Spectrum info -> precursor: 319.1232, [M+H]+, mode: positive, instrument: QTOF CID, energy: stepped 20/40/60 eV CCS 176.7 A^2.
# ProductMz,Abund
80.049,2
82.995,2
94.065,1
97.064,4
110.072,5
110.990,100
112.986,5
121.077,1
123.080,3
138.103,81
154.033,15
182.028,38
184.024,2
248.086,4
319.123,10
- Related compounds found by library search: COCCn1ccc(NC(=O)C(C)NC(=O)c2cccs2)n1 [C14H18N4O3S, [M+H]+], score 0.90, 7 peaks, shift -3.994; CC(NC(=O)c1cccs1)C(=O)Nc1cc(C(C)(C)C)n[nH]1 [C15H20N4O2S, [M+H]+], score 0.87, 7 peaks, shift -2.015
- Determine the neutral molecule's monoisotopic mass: 318.1150
- Formula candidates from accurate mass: C9H24Cl2N6S (-0.3 ppm), C15H24ClO3P (+2.4 ppm), C15H18N4O2S (+2.8 ppm), C7H23ClN8S2 (-5.2 ppm); 58 CHNOPSFCl formulas within 10 ppm
- Based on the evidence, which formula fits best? C15H18N4O2S
- Major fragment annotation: 182.028 C8H8NO2S+; 154.033 C7H8NOS+; 138.103 C7H12N3+; 110.990 C5H3OS+; 110.072 C5H8N3+
- Any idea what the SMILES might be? C1(c2cc(NC(=O)CN(C)C(=O)c3cccs3)n(C)n2)CC1
